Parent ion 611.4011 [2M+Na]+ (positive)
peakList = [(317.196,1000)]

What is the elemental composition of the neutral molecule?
C15H26N4O2
Which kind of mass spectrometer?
Bruker timsTOF Pro 2
Energy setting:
40 eV
Collision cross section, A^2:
240.6
